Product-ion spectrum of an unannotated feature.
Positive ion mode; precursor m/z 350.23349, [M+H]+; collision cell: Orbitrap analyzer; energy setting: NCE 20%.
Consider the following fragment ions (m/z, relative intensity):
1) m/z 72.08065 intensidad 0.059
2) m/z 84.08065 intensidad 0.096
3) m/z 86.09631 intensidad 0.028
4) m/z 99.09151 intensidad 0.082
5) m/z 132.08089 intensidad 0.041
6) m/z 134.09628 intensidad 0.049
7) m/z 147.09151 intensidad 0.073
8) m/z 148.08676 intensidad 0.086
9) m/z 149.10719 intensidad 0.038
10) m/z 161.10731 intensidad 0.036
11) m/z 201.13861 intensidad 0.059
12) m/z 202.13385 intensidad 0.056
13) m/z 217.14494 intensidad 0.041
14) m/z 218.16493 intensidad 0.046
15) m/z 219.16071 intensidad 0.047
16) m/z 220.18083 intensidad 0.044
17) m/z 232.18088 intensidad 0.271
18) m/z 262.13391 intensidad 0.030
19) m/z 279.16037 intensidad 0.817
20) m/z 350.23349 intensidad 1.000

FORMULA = C21H27N5
SMILES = NCCCCN(Cc1nc2ccccc2[nH]1)C1CCCc2cccnc21
